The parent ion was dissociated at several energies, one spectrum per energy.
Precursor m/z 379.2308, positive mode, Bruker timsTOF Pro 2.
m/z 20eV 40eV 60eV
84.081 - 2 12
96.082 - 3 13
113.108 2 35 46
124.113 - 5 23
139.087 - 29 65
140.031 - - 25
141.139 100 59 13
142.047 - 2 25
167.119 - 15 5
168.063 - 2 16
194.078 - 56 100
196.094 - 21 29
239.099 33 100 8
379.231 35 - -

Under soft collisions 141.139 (C8H17N2+) leads; under hard collisions 194.078 (C11H10F2N+) leads.
1. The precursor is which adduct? [M+H]+
2. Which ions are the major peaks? 239.099 C12H13F2N2O+, 196.094 C11H12F2N+, 194.078 C11H10F2N+, 168.063 C9H8F2N+, 167.119 C9H15N2O+, 142.047 C7H6F2N+, 141.139 C8H17N2+, 140.031 C7H4F2N+
3. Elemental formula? C20H28F2N4O
4. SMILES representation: O=C(NCC1CCN(c2ccc(F)c(F)c2)C1)N1CCC(N2CCCC2)C1
5. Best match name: N-{[1-(3,4-difluorophenyl)pyrrolidin-3-yl]methyl}-[1,3'-bipyrrolidine]-1'-carboxamide
